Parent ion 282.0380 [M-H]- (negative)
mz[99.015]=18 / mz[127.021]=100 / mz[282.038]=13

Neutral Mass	283.0449
Formula	C11H13N3O2S2
Name	methyl 5-{[(5-ethyl-4H-1,2,4-triazol-3-yl)sulfanyl]methyl}thiophene-3-carboxylate
Smiles	CCc1nnc(SCc2cc(C(=O)OC)cs2)[nH]1
Instrument	Bruker timsTOF Pro 2
Collision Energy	stepped 20/40/60 eV
Ccs	167.4
